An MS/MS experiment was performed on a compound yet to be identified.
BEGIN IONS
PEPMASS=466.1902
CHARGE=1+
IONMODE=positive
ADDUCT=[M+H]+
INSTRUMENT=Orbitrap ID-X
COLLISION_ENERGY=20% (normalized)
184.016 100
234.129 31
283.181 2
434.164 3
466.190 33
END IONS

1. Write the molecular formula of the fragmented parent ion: C23H30ClFN3O4+
2. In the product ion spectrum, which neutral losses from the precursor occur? CH4O (methanol) to 434.164
3. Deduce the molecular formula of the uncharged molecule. C23H29ClFN3O4
4. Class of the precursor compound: Benzenoids > Benzene and substituted derivatives > Benzoic acids and derivatives
5. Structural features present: amide, methoxy, tertiary amine, aniline nitrogen, benzene ring, piperidine, aryl fluoride
6. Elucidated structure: COc1cc(N)c(Cl)cc1C(=O)NC1CCN(CCCOc2ccc(F)cc2)CC1OC
7. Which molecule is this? cisapride
